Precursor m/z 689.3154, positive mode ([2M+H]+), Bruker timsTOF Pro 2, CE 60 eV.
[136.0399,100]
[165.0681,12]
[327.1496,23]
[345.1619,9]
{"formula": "C19H21FN2O3", "smiles": "COc1ncccc1C(=O)N1CCC(O)(Cc2cccc(F)c2)CC1", "name": "4-[(3-fluorophenyl)methyl]-1-(2-methoxypyridine-3-carbonyl)piperidin-4-ol"}
